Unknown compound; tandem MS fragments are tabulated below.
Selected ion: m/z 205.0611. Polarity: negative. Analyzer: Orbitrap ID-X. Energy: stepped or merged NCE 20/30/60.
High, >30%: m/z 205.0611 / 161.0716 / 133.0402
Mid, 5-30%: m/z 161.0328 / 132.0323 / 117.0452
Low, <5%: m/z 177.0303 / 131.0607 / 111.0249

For [M-H]- the neutral molecule weighs 205.0611 + 1.0073 = 206.0684.
Candidate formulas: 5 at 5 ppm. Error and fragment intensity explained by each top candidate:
C5H11ClN6O +0.4 ppm, 40%
C8H12F2N2S -2.7 ppm, 1%
C10H10N2O3 -3.7 ppm, 94%
m/z 161.0716 is explained by C10H10N2O3 as C9H9N2O-; no subformula of C5H11ClN6O matches it.
Since C10H10N2O3 explains more fragment intensity than any rival, it was chosen (-3.7 ppm, RDBE 7).
Annotated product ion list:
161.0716 C9H9N2O-, loss of carbon dioxide (CO2)
133.0402 C7H5N2O-, loss of C3H4O2
132.0323 C7H4N2O-, loss of C3H5O2
131.0607 C8H7N2-, loss of C2H2O3
117.0452 C7H5N2-, loss of C3H4O3
Possible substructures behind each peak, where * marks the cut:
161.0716 *c1ccc2[nH]c(=O)n(CC)c2c1
133.0402 *c1ccc2[nH]c(=O)n(*)c2c1
132.0323 *c1ccc2[nH]c(=O)n(*)c2c1
The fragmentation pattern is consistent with CCn1c(=O)[nH]c2ccc(C(=O)O)cc21, formula C10H10N2O3.
